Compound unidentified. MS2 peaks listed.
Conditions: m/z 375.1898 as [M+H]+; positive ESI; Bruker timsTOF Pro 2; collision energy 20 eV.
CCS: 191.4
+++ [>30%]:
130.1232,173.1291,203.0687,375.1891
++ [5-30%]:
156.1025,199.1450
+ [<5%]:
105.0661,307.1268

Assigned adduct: [M+H]+. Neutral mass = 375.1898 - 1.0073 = 374.1825 Da.
76 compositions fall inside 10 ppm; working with C18H25F3N2O3 (+2.1 ppm; RDBE 6).
Working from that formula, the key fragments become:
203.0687 C10H10F3O+, loss of C8H16N2O2
199.1450 C10H19N2O2+, loss of C8H7F3O
173.1291 C8H17N2O2+, loss of C10H9F3O
156.1025 C8H14NO2+, loss of C10H12F3NO
130.1232 C7H16NO+, loss of C11H10F3NO2
Substructure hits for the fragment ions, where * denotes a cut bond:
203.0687 *C(C)c1ccc(OCC(F)(F)F)cc1
199.1450 *C(C)NC(=O)N1CCOC(C)(CC)C1
173.1291 *NC(=O)N1CCOC(C)(CC)C1
156.1025 *C(=O)N1CCOC(C)(CC)C1
Identified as 2-ethyl-2-methyl-N-{1-[4-(2,2,2-trifluoroethoxy)phenyl]ethyl}morpholine-4-carboxamide (C18H25F3N2O3); SMILES: CCC1(C)CN(C(=O)NC(C)c2ccc(OCC(F)(F)F)cc2)CCO1
